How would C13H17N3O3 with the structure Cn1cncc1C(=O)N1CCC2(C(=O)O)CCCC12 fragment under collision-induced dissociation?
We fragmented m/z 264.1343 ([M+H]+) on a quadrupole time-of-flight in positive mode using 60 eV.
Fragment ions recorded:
* 77.0391:100 <C6H5+>
* 91.0545:69 <C7H7+>
* 93.0704:38 <C7H9+>
* 83.0606:27 <C4H7N2+>
* 81.0450:23 <C4H5N2+>
* 79.0548:20 <C6H7+>
* 109.0400:19 <C5H5N2O+>
* 82.0531:15 <C4H6N2+>
* 96.0687:13
* 95.0611:13
* 136.0759:10 <C8H10NO+>
* 94.0403:10 <C4H4N3+>
* 108.0812:7 <C7H10N+>
* 109.0760:7
* 67.0549:7 <C5H7+>
* 138.0669:7 <C6H8N3O+>
* 107.0500:6 <C7H7O+>
* 108.0561:6 <C5H6N3+>
* 95.0854:5 <C7H11+>
* 80.0495:3 <C5H6N+>
